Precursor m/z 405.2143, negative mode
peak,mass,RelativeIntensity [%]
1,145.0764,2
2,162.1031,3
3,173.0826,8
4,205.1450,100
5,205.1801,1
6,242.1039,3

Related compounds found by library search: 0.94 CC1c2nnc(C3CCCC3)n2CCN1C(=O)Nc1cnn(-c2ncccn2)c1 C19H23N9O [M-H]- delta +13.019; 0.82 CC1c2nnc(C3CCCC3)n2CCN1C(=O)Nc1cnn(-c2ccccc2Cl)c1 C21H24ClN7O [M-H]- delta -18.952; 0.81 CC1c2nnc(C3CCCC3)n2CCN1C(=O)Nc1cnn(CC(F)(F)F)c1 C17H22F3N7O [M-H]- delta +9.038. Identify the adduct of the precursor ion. [M-H]-. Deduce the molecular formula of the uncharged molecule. C21H26N8O. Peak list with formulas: 205.1450 C11H17N4-; 173.0826 C9H9N4-; 162.1031 C9H12N3-. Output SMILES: C1CCCC1c1nnc2n1CCN(C(=O)Nc1ccn(Cc3ccncc3)n1)C2C. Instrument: Orbitrap ID-X. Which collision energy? NCE 30.
